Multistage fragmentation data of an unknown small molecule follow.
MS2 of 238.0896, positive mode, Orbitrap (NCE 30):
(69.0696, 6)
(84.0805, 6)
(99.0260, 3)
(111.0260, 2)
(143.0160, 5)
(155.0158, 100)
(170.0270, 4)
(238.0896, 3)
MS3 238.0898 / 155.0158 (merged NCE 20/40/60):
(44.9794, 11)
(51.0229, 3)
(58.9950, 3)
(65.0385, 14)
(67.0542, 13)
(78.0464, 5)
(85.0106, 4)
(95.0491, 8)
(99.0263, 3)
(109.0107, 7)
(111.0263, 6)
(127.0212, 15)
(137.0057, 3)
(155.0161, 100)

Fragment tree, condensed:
C12H16NO2S+, minus C5H9N gives C7H7O2S+
Q: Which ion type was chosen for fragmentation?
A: [M+H]+
Q: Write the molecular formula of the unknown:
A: C12H15NO2S
Q: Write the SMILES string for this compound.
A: O=C(O)c1cc2c(s1)CN(C1CCCC1)C2
